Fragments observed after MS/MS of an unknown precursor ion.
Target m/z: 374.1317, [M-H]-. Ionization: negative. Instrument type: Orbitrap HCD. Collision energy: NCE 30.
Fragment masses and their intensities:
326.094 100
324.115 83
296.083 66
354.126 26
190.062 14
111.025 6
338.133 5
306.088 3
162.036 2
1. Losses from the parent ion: FH (hydrogen fluoride) to 354.126
2. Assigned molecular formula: C19H19F2N3O3
3. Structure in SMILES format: O=C(NCc1nc2c(c(=O)[nH]1)COCC2)C1(c2c(F)cccc2F)CCC1
